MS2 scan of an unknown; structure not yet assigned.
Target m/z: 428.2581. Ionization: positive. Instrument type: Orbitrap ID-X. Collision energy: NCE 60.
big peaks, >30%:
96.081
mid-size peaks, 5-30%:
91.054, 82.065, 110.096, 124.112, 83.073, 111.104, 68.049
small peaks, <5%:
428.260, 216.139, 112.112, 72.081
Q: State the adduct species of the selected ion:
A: [M]+
Q: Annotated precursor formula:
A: C29H34NO2+
Q: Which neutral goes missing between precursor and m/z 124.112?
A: C21H20O2
Q: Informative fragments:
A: 91.054 = benzyl/tropylium
Q: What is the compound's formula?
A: C29H34NO2+
Q: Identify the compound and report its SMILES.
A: OC(c1ccccc1)(c1ccccc1)C12CC[N+](CCOCc3ccccc3)(CC1)CC2
Q: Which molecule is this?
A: Umeclidinium
